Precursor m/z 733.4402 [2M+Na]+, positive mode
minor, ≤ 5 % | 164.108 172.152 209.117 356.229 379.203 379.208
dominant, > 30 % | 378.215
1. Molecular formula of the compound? C21H29N3O2
2. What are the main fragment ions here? 378.215 C21H29N3NaO2+
3. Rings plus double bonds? 9
4. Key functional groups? amide; tertiary amine; benzene ring; indole; morpholine; pyrrolidine
5. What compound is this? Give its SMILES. Cc1ccc2[nH]cc(CCC(=O)N3CCC(CN4CCOCC4)C3)c2c1
6. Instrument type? Bruker timsTOF Pro 2
7. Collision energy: stepped 20/40/60 eV
